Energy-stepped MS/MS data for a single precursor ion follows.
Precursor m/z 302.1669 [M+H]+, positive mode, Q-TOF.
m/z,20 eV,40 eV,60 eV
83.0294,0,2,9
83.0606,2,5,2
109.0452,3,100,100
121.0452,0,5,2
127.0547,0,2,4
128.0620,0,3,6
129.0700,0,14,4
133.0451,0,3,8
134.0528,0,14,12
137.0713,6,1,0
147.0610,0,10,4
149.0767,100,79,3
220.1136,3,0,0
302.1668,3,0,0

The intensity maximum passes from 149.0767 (C10H10F+) at low energy to 109.0452 (C7H6F+) at high energy.
{"fragments": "149.0767 C10H10F+; 147.0610 C10H8F+; 134.0528 C9H7F+; 129.0700 C10H9+; 109.0452 C7H6F+", "formula": "C17H20FN3O", "smiles": "Cc1cnn(CCC(=O)NC(c2ccc(F)cc2)C2CC2)c1", "name": "N-[cyclopropyl(4-fluorophenyl)methyl]-3-(4-methyl-1H-pyrazol-1-yl)propanamide"}
